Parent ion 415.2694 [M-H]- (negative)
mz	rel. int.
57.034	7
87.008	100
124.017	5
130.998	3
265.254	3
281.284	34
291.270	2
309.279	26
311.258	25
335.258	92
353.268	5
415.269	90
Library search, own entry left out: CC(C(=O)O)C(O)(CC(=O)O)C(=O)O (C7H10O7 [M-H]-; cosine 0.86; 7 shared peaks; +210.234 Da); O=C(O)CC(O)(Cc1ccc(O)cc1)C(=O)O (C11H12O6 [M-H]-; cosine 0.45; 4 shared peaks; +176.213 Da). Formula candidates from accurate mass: C22H40O7 (-1.7 ppm), C19H40N6S2 (+2.6 ppm), C18H37ClN8O (-2.9 ppm), C19H40F3N2O2P (-3.1 ppm); 22 CHNOPSFCl formulas within 5 ppm. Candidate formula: C22H40O7. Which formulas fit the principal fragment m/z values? 335.258 C21H35O3-, 281.284 C19H37O-, 87.008 C3H3O3-. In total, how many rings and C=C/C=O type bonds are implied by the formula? 3. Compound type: Organic acids and derivatives / Carboxylic acids and derivatives. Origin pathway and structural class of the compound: Fatty acids; Fatty Acids and Conjugates. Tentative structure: CCCCCCCCCCCCCCCCC(C(=O)O)C(O)(CC(=O)O)C(=O)O. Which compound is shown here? Agaric acid. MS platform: Orbitrap ID-X. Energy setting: stepped or merged NCE 20/30/60.
